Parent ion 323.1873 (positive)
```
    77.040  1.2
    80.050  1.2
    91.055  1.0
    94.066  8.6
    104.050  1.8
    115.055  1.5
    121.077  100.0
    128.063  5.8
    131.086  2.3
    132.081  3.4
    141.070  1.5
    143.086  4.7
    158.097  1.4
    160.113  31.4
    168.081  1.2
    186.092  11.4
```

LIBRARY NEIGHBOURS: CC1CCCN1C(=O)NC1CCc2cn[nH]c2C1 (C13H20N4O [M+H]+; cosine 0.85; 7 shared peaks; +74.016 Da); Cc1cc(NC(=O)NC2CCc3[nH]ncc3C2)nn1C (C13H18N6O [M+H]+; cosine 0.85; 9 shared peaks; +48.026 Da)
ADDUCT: [M+H]+
NEUTRAL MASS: 322.1794
FORMULA: C19H22N4O
FRAGMENTS: 186.092 C12H12NO+; 160.113 C11H14N+; 143.086 C11H11+; 132.081 C9H10N+; 128.063 C10H8+; 121.077 C7H9N2+; 94.066 C6H8N+
GROUPS: urea, benzene ring, pyrazole
SMILES: O=C(NC1CCCc2cn[nH]c21)N1CCC=C(c2ccccc2)C1
INSTRUMENT: Bruker timsTOF Pro 2
COLLISION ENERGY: 40 eV
CCS: 182.8
